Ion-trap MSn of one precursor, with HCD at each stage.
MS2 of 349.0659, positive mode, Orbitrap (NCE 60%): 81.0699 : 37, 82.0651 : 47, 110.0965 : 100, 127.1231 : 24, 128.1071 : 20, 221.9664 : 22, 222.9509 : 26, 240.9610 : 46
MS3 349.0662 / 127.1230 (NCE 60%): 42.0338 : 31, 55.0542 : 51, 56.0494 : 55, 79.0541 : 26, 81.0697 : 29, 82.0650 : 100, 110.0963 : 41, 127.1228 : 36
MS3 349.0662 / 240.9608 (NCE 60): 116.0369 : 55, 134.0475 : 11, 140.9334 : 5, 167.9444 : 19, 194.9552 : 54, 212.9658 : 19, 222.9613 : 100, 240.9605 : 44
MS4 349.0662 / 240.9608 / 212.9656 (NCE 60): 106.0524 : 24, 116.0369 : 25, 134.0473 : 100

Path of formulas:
C15H18BrN4O+, minus C8H3BrN2O gives C7H15N2+
Adduct: [M+H]+
Formula: C15H17BrN4O
Class: Benzenoids > Benzene and substituted derivatives > Benzoic acids and derivatives
Smiles: O=C(NC1CN2CCC1CC2)c1cc(Br)cc2[nH]cnc12
